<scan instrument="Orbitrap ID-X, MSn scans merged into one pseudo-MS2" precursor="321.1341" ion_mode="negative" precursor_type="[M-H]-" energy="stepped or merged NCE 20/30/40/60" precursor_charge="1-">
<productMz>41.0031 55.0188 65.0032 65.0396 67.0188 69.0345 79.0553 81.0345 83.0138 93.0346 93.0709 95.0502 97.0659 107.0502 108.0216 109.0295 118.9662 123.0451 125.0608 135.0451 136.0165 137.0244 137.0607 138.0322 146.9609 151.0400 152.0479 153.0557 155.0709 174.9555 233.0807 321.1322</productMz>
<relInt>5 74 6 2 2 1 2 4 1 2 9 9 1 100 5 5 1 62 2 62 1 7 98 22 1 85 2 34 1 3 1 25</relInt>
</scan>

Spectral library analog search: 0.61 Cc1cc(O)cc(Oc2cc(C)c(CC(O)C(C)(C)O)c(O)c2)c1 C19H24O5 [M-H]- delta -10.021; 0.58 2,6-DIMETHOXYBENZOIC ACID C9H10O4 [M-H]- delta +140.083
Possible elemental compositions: C17H22O6 (-0.8 ppm), C11H23FN6S2 (+1.3 ppm), C15H22ClF3N2 (-3.1 ppm); 20 CHNOPSFCl formulas within 5 ppm
Which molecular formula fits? C17H22O6
Determine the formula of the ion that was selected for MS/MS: C17H21O6-
Which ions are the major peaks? 151.0400 C8H7O3-, 137.0607 C8H9O2-, 123.0451 C7H7O2-, 107.0502 C7H7O-, 55.0188 C3H3O-
Present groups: ketone, phenol, alcohol, methoxy, benzene ring
Translate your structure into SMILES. c1(O)cc(C)cc(OC2=C(C)C(=O)C(O)C(C)(OC)C2O)c1C
